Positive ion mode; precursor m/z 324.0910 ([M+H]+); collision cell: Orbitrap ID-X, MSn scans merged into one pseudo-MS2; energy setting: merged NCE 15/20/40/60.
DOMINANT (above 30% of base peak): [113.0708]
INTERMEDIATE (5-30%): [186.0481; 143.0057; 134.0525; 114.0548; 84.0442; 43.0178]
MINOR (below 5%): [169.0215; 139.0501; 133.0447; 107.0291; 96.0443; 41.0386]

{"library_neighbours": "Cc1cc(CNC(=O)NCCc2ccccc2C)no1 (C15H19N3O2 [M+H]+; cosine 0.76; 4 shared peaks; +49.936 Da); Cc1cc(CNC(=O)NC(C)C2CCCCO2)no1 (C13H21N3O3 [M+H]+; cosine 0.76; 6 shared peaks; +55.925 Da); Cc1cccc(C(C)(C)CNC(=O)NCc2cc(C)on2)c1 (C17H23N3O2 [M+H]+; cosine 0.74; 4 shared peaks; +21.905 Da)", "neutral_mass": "323.0837", "formula": "C15H15ClFN3O2", "fragments": "186.0481 C9H10ClFN+; 134.0525 C9H7F+; 113.0708 C5H9N2O+; 84.0442 C4H6NO+; 43.0178 C2H3O+", "smiles": "Clc1ccc(C2CC2NC(=O)NCc2cc(C)on2)cc1F"}
